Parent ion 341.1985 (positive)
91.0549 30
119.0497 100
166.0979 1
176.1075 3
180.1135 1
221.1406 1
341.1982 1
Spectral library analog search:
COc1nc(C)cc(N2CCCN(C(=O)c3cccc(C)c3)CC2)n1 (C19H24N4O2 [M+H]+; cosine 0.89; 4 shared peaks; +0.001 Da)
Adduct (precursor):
[M+H]+
Possible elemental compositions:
C15H32O6S (-2.2 ppm), C19H24N4O2 (+3.8 ppm), C16H25F5N2 (-7.5 ppm); 35 CHNOPSFCl formulas within 10 ppm
State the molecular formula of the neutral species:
C19H24N4O2
Rings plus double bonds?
10
In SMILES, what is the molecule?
COc1cc(C)nc(N2CCCN(C(=O)c3cccc(C)c3)CC2)n1
MS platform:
Bruker timsTOF Pro 2
Collision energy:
40 eV
Collision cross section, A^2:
176.7
